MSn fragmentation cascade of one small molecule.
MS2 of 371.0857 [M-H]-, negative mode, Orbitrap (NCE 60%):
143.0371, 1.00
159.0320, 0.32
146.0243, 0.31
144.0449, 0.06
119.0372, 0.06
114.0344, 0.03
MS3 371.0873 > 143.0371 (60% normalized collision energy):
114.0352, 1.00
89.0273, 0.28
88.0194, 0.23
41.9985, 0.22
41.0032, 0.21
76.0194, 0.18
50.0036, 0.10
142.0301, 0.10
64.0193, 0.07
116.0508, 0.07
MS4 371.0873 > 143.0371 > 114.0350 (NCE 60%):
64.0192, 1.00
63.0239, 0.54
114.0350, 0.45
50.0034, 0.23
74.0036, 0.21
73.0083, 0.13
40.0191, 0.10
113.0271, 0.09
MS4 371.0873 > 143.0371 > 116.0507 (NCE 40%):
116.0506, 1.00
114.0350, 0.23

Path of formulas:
C19H16FN2O3S- -(C10H11FNO2S)-> C9H5NO- -(CHO)-> C8H4N-
FORMULA: C19H17FN2O3S
NAME: 6-[(6-fluoro-8-methyl-1,2,3,4-tetrahydroisoquinolin-2-yl)sulfonyl]-1,2-dihydroquinolin-2-one
SMILES: Cc1cc(F)cc2c1CN(S(=O)(=O)c1ccc3[nH]c(=O)ccc3c1)CC2
